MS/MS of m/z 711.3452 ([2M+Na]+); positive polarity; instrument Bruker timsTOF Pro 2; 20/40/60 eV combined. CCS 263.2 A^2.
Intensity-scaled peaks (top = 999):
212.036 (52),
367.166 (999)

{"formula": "C16H28N2O4S", "groups": "sulfone; urea; piperidine", "smiles": "O=C(NCC1CCCS(=O)(=O)C1)N1CCC(OCC2CC2)CC1"}
